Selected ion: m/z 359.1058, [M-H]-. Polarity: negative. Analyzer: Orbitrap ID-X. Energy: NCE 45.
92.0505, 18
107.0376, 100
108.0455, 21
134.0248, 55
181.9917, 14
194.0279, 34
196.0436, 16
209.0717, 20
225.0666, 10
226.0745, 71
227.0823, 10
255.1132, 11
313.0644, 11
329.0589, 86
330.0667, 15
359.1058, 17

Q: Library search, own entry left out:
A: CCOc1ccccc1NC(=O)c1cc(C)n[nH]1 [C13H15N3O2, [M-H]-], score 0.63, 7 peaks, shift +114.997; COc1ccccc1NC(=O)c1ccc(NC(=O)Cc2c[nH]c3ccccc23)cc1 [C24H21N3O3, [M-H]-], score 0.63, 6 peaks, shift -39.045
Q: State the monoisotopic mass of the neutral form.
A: 360.1144
Q: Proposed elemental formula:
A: C18H20N2O4S
Q: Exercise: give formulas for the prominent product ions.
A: 329.0589 C16H13N2O4S-, 226.0745 C13H10N2O2-, 209.0717 C13H9N2O-, 194.0279 C9H8NO2S-, 134.0248 C7H4NO2-, 108.0455 C6H6NO-, 107.0376 C6H5NO-, 92.0505 C6H6N-
Q: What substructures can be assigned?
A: amide, aniline nitrogen, sulfonamide, benzene ring
Q: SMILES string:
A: CCOc1ccccc1NC(=O)c1ccccc1NS(=O)(=O)C1CC1
